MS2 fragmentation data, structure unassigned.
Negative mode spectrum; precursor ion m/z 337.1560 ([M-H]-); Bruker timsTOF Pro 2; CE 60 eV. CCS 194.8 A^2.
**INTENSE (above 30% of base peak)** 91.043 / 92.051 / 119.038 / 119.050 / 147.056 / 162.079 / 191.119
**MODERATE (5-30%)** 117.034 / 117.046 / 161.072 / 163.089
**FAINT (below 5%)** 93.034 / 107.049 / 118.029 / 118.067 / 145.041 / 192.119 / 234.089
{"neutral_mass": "338.1630", "formula": "C20H22N2O3", "rdbe": "11", "groups": "amide; benzene ring", "smiles": "CCN(CC)C(=O)c1ccc(NC(=O)C2Cc3ccccc3O2)cc1"}
